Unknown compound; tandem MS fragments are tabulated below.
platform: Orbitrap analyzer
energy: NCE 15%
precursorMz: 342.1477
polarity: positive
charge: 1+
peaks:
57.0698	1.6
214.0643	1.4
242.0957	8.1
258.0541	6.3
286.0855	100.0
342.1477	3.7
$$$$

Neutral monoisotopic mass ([M+H]+): 342.1477 - 1.0073 = 341.1404 Da
Formula: C15H23N3O4S, -1.5 ppm, RDBE 6 (one of 27 candidates at 5 ppm).
Here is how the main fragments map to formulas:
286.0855 C11H16N3O4S+, loss of butene (C4H8)
258.0541 C9H12N3O4S+, loss of C6H12
242.0957 C10H16N3O2S+, loss of a Boc group, as isobutene + CO2 (C5H8O2)
Substructure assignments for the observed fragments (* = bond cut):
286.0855 *OC(=O)N1CCN(c2nc(C(=O)OCC)cs2)CC1
258.0541 *OC(=O)c1csc(N2CCN(C(=O)O*)CC2)n1
242.0957 *N1CCN(c2nc(C(=O)OCC)cs2)CC1
Assigned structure CCOC(=O)c1csc(N2CCN(C(=O)OC(C)(C)C)CC2)n1; molecular formula C15H23N3O4S.
